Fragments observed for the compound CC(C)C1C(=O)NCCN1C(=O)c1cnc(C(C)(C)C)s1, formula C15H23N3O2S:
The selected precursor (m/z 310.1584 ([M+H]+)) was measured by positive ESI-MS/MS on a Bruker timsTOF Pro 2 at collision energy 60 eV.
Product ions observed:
major [> 30 %] | 83.9909 [C3H2NS+],126.0378 [C6H8NS+],140.0535 [C7H10NS+],141.0615 [C7H11NS+]
moderate [5–30 %] | 84.0815 [C5H10N+],86.0067 [C3H4NS+],93.0579 [C6H7N+],99.0272,111.9855 [C4H2NOS+],112.0222,125.0297 [C6H7NS+],139.0458 [C7H9NS+],154.0331 [C7H8NOS+],155.0279 [C6H7N2OS+],181.0433 [C8H9N2OS+],196.0669 [C9H12N2OS+]
Collision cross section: 176.5
